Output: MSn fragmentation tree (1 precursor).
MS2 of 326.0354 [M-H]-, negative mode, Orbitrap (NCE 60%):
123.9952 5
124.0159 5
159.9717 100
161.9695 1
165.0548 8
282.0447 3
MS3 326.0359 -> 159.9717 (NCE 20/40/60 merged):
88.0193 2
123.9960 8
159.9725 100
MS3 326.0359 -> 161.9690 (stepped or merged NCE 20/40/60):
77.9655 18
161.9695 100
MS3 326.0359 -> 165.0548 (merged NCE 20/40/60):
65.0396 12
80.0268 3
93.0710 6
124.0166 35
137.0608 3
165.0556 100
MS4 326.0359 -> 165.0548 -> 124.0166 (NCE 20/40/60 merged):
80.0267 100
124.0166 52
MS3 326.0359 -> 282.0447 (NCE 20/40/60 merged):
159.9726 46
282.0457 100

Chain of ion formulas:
C15H14Cl2NO3- -(C9H10O3)-> C6H4Cl2N-
C15H14Cl2NO3- -(C6H5Cl2N)-> C9H9O3- -(C3H5)-> C6H4O3-
C15H14Cl2NO3- -(CO2)-> C14H14Cl2NO-
{"formula": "C15H15Cl2NO3", "smiles": "C12CCC(C1)C(C(=O)O)C2C(=O)Nc1ccc(Cl)c(Cl)c1"}
